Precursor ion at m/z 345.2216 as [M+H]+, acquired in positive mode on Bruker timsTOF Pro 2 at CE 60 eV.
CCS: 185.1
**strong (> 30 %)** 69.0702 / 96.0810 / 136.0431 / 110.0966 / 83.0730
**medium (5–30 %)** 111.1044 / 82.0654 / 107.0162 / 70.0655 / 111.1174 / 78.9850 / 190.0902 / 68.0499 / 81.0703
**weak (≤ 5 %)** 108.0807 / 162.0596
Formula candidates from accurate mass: C25H28O (+0.9 ppm), C17H32N2O3S (+2.8 ppm), C18H33O4P (+7.8 ppm); 25 CHNOPSFCl formulas within 10 ppm. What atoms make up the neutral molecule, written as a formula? C17H32N2O3S. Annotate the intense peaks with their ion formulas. 136.0431 C4H10NO2S+, 96.0810 C6H10N+, 69.0702 C5H9+. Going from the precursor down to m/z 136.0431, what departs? C13H23NO. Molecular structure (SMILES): CC(CC1CCCC1)C(=O)NC1CCN(CCS(C)(=O)=O)CC1.
